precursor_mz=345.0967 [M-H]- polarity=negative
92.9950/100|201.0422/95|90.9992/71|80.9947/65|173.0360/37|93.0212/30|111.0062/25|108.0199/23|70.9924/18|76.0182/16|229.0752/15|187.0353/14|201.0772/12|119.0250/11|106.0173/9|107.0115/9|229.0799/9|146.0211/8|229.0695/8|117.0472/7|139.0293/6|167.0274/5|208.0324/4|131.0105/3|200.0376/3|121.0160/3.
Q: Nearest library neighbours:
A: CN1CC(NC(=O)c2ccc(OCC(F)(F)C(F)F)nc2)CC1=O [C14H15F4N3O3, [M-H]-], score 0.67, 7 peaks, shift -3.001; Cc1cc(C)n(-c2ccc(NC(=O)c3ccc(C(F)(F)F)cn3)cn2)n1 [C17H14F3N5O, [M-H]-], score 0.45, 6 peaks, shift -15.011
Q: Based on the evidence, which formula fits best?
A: C14H14F4N4O2
Q: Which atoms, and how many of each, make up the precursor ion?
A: C14H13F4N4O2-
Q: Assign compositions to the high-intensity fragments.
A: 201.0422 C9H5N4O2-, 111.0062 C3H2F3O-, 108.0199 C4H2N3O-, 92.9950 C3F3-, 80.9947 C2F3-
Q: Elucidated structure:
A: c1cc(C(=O)Nc2cnn(CC)c2)cnc1OCC(F)(F)C(F)F
Q: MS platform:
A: Bruker timsTOF Pro 2
Q: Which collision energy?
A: 60 eV
Q: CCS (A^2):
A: 203.2
